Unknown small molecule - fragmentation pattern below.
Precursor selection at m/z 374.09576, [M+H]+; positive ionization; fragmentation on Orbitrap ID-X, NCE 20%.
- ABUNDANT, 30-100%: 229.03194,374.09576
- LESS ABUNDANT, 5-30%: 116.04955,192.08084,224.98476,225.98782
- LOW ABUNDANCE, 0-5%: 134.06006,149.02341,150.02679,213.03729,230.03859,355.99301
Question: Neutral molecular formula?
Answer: C21H15N3O2S
Question: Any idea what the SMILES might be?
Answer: N#Cc1ccccc1CN1N=C(c2ccccc2)c2ccccc2S1(=O)=O
